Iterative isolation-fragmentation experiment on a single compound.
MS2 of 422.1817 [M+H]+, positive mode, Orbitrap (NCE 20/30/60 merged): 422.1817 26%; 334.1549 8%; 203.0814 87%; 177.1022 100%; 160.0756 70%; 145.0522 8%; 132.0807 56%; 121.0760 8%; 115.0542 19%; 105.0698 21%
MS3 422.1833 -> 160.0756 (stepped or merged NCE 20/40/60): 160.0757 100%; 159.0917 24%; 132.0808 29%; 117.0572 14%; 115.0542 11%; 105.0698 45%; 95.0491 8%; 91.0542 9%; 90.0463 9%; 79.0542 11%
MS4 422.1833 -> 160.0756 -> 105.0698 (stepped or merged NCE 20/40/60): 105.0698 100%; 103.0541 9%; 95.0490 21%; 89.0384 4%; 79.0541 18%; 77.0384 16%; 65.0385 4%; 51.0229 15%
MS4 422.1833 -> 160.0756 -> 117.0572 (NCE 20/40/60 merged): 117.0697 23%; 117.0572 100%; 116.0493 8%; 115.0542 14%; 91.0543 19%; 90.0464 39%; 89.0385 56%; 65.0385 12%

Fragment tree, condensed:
C22H24N5O4+ -(C12H14N4O3)-> C10H10NO+ -(C2HNO)-> C8H9+
C22H24N5O4+ -(C12H14N4O3)-> C10H10NO+ -(C2H3O)-> C8H7N+
1. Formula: C22H23N5O4
2. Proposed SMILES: CC1(c2ccc(CNC(=O)Nc3ccc(N4CCCC4=O)cc3)cc2)NC(=O)NC1=O
